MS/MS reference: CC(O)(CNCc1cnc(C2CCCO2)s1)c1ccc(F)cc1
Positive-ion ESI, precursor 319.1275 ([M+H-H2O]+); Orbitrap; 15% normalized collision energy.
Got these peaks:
{"ms2": [[168.048, 100, "C8H10NOS+"], [180.984, 19], [240.988, 22], [319.128, 8, "C17H20FN2OS+"]]}
